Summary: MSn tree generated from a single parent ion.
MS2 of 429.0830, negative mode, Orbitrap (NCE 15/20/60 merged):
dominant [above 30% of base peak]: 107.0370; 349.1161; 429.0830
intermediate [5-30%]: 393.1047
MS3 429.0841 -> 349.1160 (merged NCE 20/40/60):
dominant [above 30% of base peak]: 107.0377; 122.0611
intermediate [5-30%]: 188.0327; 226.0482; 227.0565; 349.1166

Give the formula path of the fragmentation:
C19H17ClF3N2O4- -(CHClO2)-> C18H16F3N2O2-
Adduct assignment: [M+Cl]-. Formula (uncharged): C19H17F3N2O4. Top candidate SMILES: COc1ccc(N2CC(CNC(=O)c3cccc(C(F)(F)F)c3)OC2=O)cc1.
